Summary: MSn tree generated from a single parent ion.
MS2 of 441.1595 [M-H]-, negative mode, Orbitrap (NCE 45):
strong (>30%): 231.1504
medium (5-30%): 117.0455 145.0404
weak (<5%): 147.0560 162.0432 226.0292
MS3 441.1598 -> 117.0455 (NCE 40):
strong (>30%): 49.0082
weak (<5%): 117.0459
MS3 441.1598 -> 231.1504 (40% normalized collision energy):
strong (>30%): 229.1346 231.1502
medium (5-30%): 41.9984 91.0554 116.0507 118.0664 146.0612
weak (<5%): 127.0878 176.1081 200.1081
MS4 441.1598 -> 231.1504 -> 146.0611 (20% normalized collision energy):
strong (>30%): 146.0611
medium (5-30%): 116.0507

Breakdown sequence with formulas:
C22H25N4O4S- -(C15H20N2O4S)-> C7H5N2-
C22H25N4O4S- -(C8H6N2O3S)-> C14H19N2O- -(C5H11N)-> C9H8NO-
Question: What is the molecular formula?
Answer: C22H26N4O4S
Question: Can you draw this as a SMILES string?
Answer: Cc1cccc(CNC(=O)C2CCN(S(=O)(=O)c3ccc(-c4cc(C)[nH]n4)o3)CC2)c1
Question: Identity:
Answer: 1-{[5-(3-METHYL-1H-PYRAZOL-5-YL)FURAN-2-YL]SULFONYL}-N-[(3-METHYLPHENYL)METHYL]PIPERIDINE-4-CARBOXAMIDE
